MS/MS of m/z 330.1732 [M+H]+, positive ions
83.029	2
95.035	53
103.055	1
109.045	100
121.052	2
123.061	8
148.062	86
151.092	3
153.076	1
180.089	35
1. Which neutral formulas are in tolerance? C17H20FN5O (+2.2 ppm), C17H28FNS2 (+3.7 ppm), C16H24FNO5 (+6.3 ppm), C14H24FN5OS (-8.0 ppm), C14H30ClFNO2P (-8.3 ppm); 34 CHNOPSFCl formulas within 10 ppm
2. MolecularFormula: C17H20FN5O
3. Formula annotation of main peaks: 180.089 C7H10N5O+, 148.062 C6H6N5+, 109.045 C7H6F+
4. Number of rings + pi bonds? 10
5. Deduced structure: COCc1cc(NCC(C)(C)c2ccc(F)cc2)n2ncnc2n1
6. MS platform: Bruker timsTOF Pro 2
7. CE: 40 eV
8. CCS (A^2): 172.8
